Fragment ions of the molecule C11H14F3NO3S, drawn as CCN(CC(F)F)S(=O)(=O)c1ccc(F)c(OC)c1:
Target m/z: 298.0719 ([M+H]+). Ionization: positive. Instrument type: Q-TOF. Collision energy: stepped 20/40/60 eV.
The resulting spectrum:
189.002 [64] = C7H6FO3S+
153.046 [16]
125.040 [100] = C7H6FO+
110.017 [33] = C6H3FO+
108.062 [13] = C4H8F2N+
95.030 [54] = C6H4F+
77.039 [28]
75.024 [17]
